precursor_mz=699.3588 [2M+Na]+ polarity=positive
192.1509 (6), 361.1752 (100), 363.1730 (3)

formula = C18H22N6O
precursor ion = C36H44N12NaO2+
fragments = 361.1752 C18H22N6NaO+, 192.1509 C11H18N3+
smiles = Cc1nn(C)c(C)c1C1CCCN1Cc1nc(-c2ccccn2)no1
name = 2-(5-{[2-(1,3,5-trimethyl-1H-pyrazol-4-yl)pyrrolidin-1-yl]methyl}-1,2,4-oxadiazol-3-yl)pyridine
instrument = Bruker timsTOF Pro 2
collision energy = 40 eV
ccs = 251.8
